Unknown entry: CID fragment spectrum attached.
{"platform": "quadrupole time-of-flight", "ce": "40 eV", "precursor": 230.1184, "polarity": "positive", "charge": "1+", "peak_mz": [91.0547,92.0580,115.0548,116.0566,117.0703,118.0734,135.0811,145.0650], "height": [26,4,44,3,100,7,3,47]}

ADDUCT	[M+H-H2O]+
FORMULA	C14H17NO3
SMILES	N(CC(C)C(=O)O)C(=O)c1cccc2c1CCC2
NAME	3-[(2,3-dihydro-1H-inden-4-yl)formamido]-2-methylpropanoic acid
